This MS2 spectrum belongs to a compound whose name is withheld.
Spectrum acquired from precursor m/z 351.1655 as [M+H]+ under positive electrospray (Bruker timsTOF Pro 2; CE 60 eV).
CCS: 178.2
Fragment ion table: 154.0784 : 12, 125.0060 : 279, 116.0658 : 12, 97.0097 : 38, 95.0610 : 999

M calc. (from [M+H]+): 351.1655 - 1.0073 = 350.1582 Da
Accurate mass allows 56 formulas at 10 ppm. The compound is C17H23FN4OS (+1.6 ppm, 8 rings plus double bonds).
Fragment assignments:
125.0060 C6H5OS+, loss of C11H19FN4
97.0097 C5H5S+, loss of C12H19FN4O
Give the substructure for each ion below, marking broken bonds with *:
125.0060 *C(=O)c1cscc1C
97.0097 *c1cscc1C
With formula C17H23FN4OS, the structure that explains the spectrum is Cc1cscc1C(=O)N(C)CC1CC(F)CN1Cc1ccnn1C.
